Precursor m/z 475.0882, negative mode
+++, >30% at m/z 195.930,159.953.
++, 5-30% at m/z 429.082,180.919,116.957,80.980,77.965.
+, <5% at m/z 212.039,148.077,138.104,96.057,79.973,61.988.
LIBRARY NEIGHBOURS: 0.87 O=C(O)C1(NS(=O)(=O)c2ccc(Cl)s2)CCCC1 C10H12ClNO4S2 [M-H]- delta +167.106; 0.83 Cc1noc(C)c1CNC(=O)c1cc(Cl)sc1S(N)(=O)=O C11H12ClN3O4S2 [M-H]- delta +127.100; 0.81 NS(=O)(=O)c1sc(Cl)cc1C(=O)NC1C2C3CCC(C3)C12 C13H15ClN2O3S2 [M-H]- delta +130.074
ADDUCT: [M+HCOO]-
CANDIDATE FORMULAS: C17H23ClN4O3S2 (0.0 ppm), C14H27Cl2F3N2OS2 (+1.4 ppm), C19H24Cl2N2O3S (+3.6 ppm), C21H20FN2O3PS (-3.8 ppm); 156 CHNOPSFCl formulas within 5 ppm
FORMULA: C17H23ClN4O3S2
FRAGMENTS: 429.082 C17H22ClN4O3S2-, 195.930 C4H3ClNO2S2-, 159.953 C4H2NO2S2-, 116.957 C4H2ClS-, 80.980 C4HS-
NEUTRAL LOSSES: CH2O2 (formic acid from the adduct) to 429.082
SMILES: Cc1cc(NC(=O)C2CCN(S(=O)(=O)c3ccc(Cl)s3)CC2)n(C(C)C)n1
INSTRUMENT: Orbitrap ID-X, MSn scans merged into one pseudo-MS2
COLLISION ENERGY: stepped or merged NCE 15/20/40/60
